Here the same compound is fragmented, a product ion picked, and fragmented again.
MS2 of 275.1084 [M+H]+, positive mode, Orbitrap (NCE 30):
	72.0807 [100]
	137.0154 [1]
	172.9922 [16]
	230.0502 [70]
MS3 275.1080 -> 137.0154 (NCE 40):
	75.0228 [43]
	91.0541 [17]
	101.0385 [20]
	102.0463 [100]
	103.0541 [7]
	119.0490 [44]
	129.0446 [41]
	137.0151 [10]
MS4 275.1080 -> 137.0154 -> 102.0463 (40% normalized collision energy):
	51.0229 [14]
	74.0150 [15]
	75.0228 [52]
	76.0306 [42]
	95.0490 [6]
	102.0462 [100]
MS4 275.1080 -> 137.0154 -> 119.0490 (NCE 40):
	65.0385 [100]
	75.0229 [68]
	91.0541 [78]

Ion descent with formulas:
C13H21Cl2N2+ -(C5H15ClN2)-> C8H6Cl+ -(Cl)-> C8H6+
formula: C13H20Cl2N2
class: Benzenoids > Benzene and substituted derivatives > Phenethylamines
smiles: CN(C)CCN(C)CCc1ccc(Cl)c(Cl)c1
